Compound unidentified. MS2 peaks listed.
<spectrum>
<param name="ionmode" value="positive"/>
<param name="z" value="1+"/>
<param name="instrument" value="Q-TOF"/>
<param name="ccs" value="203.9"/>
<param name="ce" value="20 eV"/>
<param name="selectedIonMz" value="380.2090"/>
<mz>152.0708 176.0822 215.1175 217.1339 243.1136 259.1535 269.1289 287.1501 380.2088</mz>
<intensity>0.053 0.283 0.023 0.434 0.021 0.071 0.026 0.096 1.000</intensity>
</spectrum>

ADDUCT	[M+H]+
FORMULA	C21H25N5O2
SMILES	Cc1c(-c2cc(CN3CCCC(C(=O)Nc4ccccc4)C3)on2)cnn1C
